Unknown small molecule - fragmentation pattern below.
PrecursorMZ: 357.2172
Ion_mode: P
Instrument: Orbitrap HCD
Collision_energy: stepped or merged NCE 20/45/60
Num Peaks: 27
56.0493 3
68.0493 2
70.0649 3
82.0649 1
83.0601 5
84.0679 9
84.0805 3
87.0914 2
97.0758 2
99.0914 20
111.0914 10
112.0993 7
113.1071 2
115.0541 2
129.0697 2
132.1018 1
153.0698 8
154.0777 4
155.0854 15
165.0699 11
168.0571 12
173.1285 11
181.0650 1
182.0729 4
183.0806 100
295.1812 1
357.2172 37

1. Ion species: [M+H]+
2. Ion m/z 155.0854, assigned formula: C12H11+
3. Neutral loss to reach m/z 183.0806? C8H18N2O2
4. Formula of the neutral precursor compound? C21H28N2O3
5. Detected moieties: alcohol; tertiary amine; benzene ring; piperazine
6. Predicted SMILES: OCCOCCN1CCN(Cc2cccc(Oc3ccccc3)c2)CC1
